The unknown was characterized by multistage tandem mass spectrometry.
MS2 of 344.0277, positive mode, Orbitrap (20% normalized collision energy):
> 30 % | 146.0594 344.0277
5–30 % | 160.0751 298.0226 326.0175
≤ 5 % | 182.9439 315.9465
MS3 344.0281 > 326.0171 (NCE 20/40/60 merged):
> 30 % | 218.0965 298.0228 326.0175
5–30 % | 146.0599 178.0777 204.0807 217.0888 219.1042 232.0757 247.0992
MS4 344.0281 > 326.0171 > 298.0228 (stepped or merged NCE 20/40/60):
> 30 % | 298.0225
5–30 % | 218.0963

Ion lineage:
C17H15BrNO2+ -(H2O)-> C17H13BrNO+ -(CO)-> C16H13BrN+
adduct: [M+H]+
formula: C17H14BrNO2
smiles: CN1C(=O)C(CC(=O)c2ccc(Br)cc2)c2ccccc21
